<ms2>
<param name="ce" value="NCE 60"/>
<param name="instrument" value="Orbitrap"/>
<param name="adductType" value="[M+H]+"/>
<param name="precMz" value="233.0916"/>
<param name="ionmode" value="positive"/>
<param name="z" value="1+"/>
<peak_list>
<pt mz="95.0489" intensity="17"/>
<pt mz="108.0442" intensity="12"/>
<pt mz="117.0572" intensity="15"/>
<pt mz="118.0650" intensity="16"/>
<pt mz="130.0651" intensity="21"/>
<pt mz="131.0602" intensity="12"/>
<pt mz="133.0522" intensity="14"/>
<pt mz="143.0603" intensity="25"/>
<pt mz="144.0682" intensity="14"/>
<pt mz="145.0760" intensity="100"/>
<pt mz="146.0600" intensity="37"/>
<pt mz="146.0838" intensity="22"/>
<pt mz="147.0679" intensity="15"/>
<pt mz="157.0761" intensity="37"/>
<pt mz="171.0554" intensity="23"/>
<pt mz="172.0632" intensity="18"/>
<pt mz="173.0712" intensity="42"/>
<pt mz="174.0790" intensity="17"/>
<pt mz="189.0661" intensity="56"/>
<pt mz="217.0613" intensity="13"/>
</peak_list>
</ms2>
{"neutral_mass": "232.0848", "formula": "C12H12N2O3", "smiles": "COc1ccccc1-n1ncc(C(=O)O)c1C"}
